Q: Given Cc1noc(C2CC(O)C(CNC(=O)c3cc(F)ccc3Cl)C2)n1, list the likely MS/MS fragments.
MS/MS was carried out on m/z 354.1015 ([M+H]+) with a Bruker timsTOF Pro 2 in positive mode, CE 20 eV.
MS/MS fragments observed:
156.9856:506[C7H3ClFO+] 163.0871:538[C9H11N2O+] 174.0123:139[C7H6ClFNO+] 186.0123:37[C8H6ClFNO+] 318.0813:31[C16H14ClFN3O+] 336.0912:999[C16H16ClFN3O2+] 354.1018:101[C16H18ClFN3O3+]
Ion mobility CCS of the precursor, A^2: 177.6
